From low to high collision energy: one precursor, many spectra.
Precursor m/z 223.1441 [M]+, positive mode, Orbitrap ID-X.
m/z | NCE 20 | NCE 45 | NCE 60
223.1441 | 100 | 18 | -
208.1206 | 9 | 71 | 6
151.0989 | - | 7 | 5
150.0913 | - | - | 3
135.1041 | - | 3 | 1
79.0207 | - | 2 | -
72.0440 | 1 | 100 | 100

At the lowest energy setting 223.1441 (C12H19N2O2+) is the base peak; at the highest, 72.0440 (C3H6NO+) is.
Q: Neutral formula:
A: C12H19N2O2+
Q: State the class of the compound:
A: Benzene and substituted derivatives / Phenoxy compounds
Q: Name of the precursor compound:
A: Neostigmine
Q: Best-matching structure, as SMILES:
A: CN(C)C(=O)Oc1cccc([N+](C)(C)C)c1
